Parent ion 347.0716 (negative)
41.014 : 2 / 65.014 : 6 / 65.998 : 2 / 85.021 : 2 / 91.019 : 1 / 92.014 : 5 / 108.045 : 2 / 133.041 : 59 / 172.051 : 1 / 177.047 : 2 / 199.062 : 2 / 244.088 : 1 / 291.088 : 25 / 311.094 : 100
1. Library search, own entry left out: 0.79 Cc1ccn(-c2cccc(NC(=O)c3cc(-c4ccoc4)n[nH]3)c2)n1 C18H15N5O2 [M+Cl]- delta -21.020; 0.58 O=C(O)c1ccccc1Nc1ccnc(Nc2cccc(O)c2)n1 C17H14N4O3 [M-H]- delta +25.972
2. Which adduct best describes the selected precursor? [M+Cl]-
3. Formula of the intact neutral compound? C16H13FN4O2
4. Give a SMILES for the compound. Oc1cccc(Nc2ncc(F)c(Nc3cccc(O)c3)n2)c1
5. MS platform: Orbitrap ID-X, MSn scans merged into one pseudo-MS2
6. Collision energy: NCE 15/20/40/60 merged
